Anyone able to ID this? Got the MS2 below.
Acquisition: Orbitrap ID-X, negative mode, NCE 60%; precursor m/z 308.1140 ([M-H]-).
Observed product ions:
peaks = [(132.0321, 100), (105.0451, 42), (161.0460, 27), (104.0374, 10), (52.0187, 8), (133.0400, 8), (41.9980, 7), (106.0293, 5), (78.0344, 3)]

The [M-H]- assignment implies a neutral mass of 308.1140 + 1.0073 = 309.1213 Da.
A 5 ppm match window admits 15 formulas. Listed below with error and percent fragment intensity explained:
C11H15F4N5O 0.0 ppm, 87%
C11H16ClN9 -1.4 ppm, 97%
C13H19ClF3N3 -2.2 ppm, 84%
C9H20N5O5P +3.5 ppm, 84%
C16H15N5O2 -4.2 ppm, 100%
The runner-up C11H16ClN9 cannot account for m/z 41.9980, which C16H15N5O2 explains as CNO-.
Selected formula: C16H15N5O2 (error -4.2 ppm, RDBE 12).
Diagnostic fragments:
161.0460 C7H5N4O-, loss of C9H9NO
52.0187 C3H2N-, loss of C13H12N4O2
41.9980 CNO-, loss of C15H14N4O; cyanate
Fragment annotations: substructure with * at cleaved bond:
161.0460 *Nc1ccc2[nH]nnc(=O)c2c1
What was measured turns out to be O=C(NCCc1ccccc1)Nc1ccc2[nH]nnc(=O)c2c1, i.e. C16H15N5O2.
